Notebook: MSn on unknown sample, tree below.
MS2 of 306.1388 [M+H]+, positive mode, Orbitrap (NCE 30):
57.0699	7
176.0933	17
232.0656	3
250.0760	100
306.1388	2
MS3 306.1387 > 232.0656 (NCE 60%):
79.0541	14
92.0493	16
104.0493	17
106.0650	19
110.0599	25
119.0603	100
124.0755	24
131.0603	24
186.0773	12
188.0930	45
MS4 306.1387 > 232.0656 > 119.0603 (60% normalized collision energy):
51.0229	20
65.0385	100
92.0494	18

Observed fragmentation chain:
C14H20N5OS+ -(C4H10O)-> C10H10N5S+
1. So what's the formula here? C14H19N5OS
2. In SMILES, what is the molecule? Cc1cccc(-c2nc(NC(=O)CSC(C)(C)C)n[nH]2)n1
